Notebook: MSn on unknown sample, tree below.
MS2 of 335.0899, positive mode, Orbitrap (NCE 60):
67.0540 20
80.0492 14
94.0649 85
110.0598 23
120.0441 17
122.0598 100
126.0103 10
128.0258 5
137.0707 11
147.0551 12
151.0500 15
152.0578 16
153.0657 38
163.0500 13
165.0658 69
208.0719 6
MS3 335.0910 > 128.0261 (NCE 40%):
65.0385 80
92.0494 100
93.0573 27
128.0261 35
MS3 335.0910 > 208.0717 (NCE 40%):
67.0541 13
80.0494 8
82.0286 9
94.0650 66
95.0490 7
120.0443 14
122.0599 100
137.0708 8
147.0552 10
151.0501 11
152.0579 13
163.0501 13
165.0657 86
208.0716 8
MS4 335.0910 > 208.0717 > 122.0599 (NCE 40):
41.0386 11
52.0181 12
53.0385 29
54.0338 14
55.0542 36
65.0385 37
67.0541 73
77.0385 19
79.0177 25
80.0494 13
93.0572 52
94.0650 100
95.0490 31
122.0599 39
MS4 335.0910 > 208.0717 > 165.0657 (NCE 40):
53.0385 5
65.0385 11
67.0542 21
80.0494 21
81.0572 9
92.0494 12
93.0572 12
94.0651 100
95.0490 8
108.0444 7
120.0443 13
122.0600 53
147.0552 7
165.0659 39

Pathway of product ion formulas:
C15H16ClN4O3+ -(C9H9N3O3)-> C6H7ClN+
C15H16ClN4O3+ -(C6H6ClN)-> C9H10N3O3+ -(C2H2N2O2)-> C7H8NO+
C15H16ClN4O3+ -(C6H6ClN)-> C9H10N3O3+ -(CHNO)-> C8H9N2O2+
adduct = [M+H]+
formula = C15H15ClN4O3
smiles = O=C(Nc1ccccc1Cl)N1CCC(c2cc(=O)[nH]c(=O)[nH]2)C1
